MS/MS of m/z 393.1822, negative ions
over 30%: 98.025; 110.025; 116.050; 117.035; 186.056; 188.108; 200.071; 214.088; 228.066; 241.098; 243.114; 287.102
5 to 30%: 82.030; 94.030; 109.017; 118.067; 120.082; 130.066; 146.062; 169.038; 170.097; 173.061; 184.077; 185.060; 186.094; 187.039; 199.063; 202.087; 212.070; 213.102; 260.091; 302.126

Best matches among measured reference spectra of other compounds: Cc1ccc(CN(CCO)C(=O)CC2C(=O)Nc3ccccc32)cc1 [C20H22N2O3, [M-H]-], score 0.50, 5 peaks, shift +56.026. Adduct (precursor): [M-H]-. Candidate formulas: C23H26N2O4 (+0.6 ppm), C20H30ClF3O2 (+2.1 ppm), C24H22N6 (-2.8 ppm), C20H36ClFS2 (-9.2 ppm); 90 CHNOPSFCl formulas within 10 ppm. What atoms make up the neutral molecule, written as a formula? C23H26N2O4. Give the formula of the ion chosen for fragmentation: C23H25N2O4-. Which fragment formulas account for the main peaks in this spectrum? 243.114 C14H15N2O2-; 241.098 C14H13N2O2-; 228.066 C13H10NO3-; 214.088 C13H12NO2-; 200.071 C12H10NO2-; 188.108 C12H14NO-; 186.056 C11H8NO2-; 98.025 C4H4NO2-. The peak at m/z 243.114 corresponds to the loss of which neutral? C9H10O2. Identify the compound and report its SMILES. COC(=O)C(Cc1ccccc1)NC(=O)C1CC(=O)N(c2cccc(C)c2C)C1. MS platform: Bruker timsTOF Pro 2. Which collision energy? 40 eV. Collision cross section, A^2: 202.6.
